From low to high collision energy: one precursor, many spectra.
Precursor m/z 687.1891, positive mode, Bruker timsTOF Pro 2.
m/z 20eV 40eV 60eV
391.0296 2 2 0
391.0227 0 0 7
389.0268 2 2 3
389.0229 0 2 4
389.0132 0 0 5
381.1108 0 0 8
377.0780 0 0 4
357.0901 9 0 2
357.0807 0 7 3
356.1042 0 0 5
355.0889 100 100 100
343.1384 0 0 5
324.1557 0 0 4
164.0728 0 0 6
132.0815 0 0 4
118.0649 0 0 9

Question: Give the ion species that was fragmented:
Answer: [2M+Na]+
Question: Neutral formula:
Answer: C17H17FN2O2S
Question: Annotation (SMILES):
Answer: CSCc1cc(C(=O)NC(C(N)=O)c2ccccc2)ccc1F
Question: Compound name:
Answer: 2-({4-fluoro-3-[(methylsulfanyl)methyl]phenyl}formamido)-2-phenylacetamide
